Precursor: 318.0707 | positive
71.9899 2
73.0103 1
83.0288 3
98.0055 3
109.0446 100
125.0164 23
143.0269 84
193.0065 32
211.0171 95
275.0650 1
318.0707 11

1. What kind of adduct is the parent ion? [M+H]+
2. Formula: C15H12FN3O2S
3. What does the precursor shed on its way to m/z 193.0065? C7H8FN
4. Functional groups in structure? amide, benzene ring, thiazole, pyrimidine, aryl fluoride
5. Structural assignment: Fc1ccc(CNC(=O)c2cnc3sc(C)cn3c2=O)cc1
6. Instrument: Orbitrap ID-X
7. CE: stepped or merged NCE 20/30/60
